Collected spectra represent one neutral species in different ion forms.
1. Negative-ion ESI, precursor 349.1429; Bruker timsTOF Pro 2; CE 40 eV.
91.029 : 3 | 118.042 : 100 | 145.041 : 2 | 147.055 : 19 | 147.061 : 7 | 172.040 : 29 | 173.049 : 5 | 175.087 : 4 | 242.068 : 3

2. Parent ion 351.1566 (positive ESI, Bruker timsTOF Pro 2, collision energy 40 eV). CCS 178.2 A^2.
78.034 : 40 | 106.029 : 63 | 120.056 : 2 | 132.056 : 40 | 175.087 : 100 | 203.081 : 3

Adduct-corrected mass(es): 350.1502 from 349.1429 as [M-H]-, 350.1493 from 351.1566 as [M+H]+.
FORMULA: C18H18N6O2
FRAGMENTS: from the [M-H]- precursor, 175.087 C10H11N2O-; 173.049 C8H5N4O-; 172.040 C10H6NO2-; 147.055 C8H7N2O-; 118.042 C6H4N3-
SMILES: O=C(NCc1nnc2ccccn12)C1CCCN1C(=O)c1ccccn1
